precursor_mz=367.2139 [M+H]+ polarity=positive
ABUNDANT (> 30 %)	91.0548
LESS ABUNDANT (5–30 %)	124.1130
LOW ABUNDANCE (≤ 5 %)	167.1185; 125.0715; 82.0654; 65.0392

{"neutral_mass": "366.2056", "formula": "C21H26N4O2", "groups": "tertiary amine; urea; benzene ring; pyridine; piperidine", "smiles": "O=C(Nc1cccn(Cc2ccccc2)c1=O)NC1CCN(C2CC2)CC1", "name": "1-(1-benzyl-2-oxo-1,2-dihydropyridin-3-yl)-3-(1-cyclopropylpiperidin-4-yl)urea", "instrument": "Bruker timsTOF Pro 2", "collision_energy": "60 eV", "ccs": "191.9"}
